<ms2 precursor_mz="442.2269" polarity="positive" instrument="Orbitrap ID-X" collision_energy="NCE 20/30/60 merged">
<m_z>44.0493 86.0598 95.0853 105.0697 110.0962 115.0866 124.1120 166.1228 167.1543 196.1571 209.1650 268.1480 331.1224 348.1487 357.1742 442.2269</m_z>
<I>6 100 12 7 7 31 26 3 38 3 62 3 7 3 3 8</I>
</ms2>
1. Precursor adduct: [M+H]+
2. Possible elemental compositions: C23H31N5O2S (-0.5 ppm), C21H33FN3O4P (+0.8 ppm), C14H32ClN9O5 (-4.2 ppm), C22H36ClN3O2S (-4.7 ppm), C15H29F6N5O3 (+4.9 ppm); 54 CHNOPSFCl formulas within 5 ppm
3. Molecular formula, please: C23H31N5O2S
4. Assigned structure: c1cc(CNC(=O)c2nnc(CN3CCN(C(C)=O)C4(CCCCC4)C3)s2)ccc1C
